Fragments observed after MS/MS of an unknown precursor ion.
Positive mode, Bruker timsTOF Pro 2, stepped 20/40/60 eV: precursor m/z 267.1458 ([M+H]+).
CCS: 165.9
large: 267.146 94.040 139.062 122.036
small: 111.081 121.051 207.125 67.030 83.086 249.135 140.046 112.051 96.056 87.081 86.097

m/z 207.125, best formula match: C10H15N4O+
Elemental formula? C12H18N4O3
Unsaturation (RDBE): 6
Notes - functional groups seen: carboxylic acid, amide, aniline nitrogen
Connectivity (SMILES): CCC(CC)(CC(=O)O)NC(=O)c1nccnc1N
